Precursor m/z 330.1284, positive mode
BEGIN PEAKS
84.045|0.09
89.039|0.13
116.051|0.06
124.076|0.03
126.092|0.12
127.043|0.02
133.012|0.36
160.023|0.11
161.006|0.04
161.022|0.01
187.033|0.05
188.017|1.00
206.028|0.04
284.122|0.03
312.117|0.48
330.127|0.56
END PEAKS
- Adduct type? [M+H]+
- Formulas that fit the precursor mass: C8H21FN7O2PS (+3.7 ppm), C17H19N3O2S (+4.0 ppm), C12H19F4N3OS (+8.0 ppm); 52 CHNOPSFCl formulas within 10 ppm
- What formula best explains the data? C17H19N3O2S
- Major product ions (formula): 312.117 C17H18N3OS+, 188.017 C10H6NOS+, 126.092 C7H12NO+
- Which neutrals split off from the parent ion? H2O (water) to 312.117
- Any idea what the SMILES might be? n1csc(-c2ccccc2)c1C(=O)NC1CCN(C(C)C)C1=O
- Instrument: Bruker timsTOF Pro 2
- Collision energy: 20/40/60 eV combined
- CCS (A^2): 250.9
